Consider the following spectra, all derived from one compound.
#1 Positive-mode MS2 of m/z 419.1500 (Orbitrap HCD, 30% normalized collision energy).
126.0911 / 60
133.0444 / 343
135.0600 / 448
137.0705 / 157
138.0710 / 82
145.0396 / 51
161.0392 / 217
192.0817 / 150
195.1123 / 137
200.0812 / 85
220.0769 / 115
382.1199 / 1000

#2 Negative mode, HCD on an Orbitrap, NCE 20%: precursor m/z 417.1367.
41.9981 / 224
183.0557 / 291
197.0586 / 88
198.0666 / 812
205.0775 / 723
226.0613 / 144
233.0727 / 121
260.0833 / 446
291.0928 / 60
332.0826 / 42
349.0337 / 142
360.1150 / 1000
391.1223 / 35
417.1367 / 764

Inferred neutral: 418.1427 from 419.1500 as [M+H]+, 418.1440 from 417.1367 as [M-H]-
Question: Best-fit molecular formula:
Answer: C23H19FN4O3
Question: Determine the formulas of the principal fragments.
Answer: from the [M+H]+ precursor, 200.0812 C11H10N3O+; 192.0817 C11H11FNO+; 161.0392 C10H6FO+; 135.0600 C9H8F+; 133.0444 C9H6F+
Question: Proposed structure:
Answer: C#CCNC(=O)c1cccc(-c2noc(C3CC(=O)N(C)C3c3ccc(F)cc3)n2)c1
